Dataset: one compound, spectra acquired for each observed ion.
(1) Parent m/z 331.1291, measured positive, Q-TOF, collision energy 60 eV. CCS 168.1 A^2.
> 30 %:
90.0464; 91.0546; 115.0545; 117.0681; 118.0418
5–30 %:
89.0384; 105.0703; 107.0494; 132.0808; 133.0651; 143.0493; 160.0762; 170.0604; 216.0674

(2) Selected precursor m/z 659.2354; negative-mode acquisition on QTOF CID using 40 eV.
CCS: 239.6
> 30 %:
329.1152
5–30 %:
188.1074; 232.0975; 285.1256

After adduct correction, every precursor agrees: 330.1218 from 331.1291 as [M+H]+, 330.1213 from 659.2354 as [2M-H]-.
Question: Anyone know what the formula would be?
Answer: C17H18N2O5
Question: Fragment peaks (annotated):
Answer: from the [M+H]+ precursor, 160.0762 C10H10NO+, 118.0418 C8H6O+, 115.0545 C9H7+, 91.0546 C7H7+, 90.0464 C7H6+
Question: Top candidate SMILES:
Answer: C1(=O)CC(Cc2ccc(C(=O)N3CCCC3C(=O)O)cc2)C(=O)N1
